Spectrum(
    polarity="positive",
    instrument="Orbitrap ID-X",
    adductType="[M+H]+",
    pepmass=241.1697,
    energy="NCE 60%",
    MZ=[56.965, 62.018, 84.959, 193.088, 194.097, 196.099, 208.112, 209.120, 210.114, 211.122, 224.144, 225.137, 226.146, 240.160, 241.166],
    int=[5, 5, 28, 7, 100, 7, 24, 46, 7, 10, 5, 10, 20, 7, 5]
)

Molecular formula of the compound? C16H20N2
Structure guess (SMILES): Cc1cc(-c2cc(C)c(N)c(C)c2)cc(C)c1N
Can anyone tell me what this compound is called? 3,3',5,5'-Tetramethylbenzidine
